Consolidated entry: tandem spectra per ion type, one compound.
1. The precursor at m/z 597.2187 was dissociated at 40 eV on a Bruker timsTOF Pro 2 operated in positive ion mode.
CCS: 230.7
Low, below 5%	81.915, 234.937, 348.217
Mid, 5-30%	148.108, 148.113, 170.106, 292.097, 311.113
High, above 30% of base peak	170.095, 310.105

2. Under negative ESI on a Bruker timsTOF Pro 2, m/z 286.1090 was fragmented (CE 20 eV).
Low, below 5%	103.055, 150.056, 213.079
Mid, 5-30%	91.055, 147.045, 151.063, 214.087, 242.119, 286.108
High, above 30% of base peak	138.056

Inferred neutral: 287.1147 from 597.2187 as [2M+Na]+, 287.1163 from 286.1090 as [M-H]-
Q: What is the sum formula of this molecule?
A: C16H17NO4
Q: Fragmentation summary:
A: from the [M-H]- precursor, 242.119 C15H16NO2-; 151.063 C8H9NO2-; 147.045 C9H7O2-; 138.056 C7H8NO2-; 91.055 C7H7-
Q: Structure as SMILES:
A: CCN(C(=O)c1ccoc1)C(Cc1ccccc1)C(=O)O
Q: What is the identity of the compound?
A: 2-[N-ethyl-1-(furan-3-yl)formamido]-3-phenylpropanoic acid
